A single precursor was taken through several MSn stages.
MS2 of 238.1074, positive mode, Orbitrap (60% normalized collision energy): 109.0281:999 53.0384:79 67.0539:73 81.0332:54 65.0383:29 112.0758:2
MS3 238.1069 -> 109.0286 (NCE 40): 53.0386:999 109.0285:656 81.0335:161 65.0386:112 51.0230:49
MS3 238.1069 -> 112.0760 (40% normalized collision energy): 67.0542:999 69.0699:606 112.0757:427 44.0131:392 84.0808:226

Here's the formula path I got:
C12H16NO4+ -(C6H11NO2)-> C6H5O2+
C12H16NO4+ -(C6H6O3)-> C6H10NO+
Adduct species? [M+H]+. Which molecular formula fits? C12H15NO4. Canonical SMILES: Cc1ccoc1C(=O)NC1CCC(C(=O)O)C1.
